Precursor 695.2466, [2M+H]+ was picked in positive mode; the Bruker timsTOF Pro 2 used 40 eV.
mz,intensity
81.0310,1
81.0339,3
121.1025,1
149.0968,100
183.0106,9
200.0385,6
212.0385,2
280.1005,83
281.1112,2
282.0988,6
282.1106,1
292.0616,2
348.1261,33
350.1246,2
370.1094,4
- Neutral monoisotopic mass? 347.1191
- MolecularFormula: C18H21NO4S
- Proposed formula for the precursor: C36H43N2O8S2+
- Product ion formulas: 348.1261 C18H22NO4S+, 280.1005 C14H18NO3S+, 200.0385 C8H10NO3S+, 183.0106 C8H7O3S+, 149.0968 C10H13O+, 81.0339 C5H5O+
- Calc. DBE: 9
- Identify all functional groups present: amide, sulfone, benzene ring, piperidine, furan
- Putative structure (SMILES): c1ccoc1C1CC(C)CCN1C(=O)c1cccc(S(C)(=O)=O)c1
